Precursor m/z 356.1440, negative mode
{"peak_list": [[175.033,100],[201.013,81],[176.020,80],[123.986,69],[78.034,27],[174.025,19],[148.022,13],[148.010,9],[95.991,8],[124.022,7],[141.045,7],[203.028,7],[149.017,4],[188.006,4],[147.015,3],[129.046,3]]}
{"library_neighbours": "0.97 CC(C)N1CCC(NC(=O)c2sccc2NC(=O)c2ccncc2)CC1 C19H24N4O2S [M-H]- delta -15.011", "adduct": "[M-H]-", "formula": "C19H23N3O2S", "groups": "amide, pyridine, thiophene", "smiles": "O=C(Nc1ccsc1C(=O)NC1CCC(C)(C)CC1)c1ccncc1", "instrument": "Bruker timsTOF Pro 2", "collision_energy": "60 eV", "ccs": "186.5"}
